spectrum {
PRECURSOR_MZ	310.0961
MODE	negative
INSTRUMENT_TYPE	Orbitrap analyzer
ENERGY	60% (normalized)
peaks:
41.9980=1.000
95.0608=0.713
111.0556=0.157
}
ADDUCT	[M-H]-
FORMULA	C14H18ClN3O3
